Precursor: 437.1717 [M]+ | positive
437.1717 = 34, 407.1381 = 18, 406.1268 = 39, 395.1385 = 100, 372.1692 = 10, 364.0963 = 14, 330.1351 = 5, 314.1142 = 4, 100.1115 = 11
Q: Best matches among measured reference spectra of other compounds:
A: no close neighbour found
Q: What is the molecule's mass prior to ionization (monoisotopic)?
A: 437.1731
Q: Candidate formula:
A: C22H24ClN7O
Q: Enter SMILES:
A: CNC(=O)c1ccccc1Nc1nc(Nc2ccc(N3CCNCC3)cc2)ncc1Cl
Q: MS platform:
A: Orbitrap ID-X
Q: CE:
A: NCE 30%
